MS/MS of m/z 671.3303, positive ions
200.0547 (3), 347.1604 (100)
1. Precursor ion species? [2M+Na]+
2. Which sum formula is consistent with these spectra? C17H20N6O
3. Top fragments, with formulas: 200.0547 C7H7N5NaO+
4. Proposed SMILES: Cc1ccnc2nc(C(=O)N3CCCCC3c3cccn3C)nn12
5. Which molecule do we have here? 2-(1-methyl-1H-pyrrol-2-yl)-1-{7-methyl-[1,2,4]triazolo[1,5-a]pyrimidine-2-carbonyl}piperidine
6. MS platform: Bruker timsTOF Pro 2
7. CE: 60 eV
8. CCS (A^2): 259.5
